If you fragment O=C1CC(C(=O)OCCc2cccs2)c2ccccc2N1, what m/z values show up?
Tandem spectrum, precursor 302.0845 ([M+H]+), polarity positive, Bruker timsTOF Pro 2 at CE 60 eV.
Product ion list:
111.027|100.0,
77.039|51.5,
128.050|31.6,
67.055|20.9,
78.047|18.9,
85.011|9.3,
146.060|4.2,
109.011|4.1
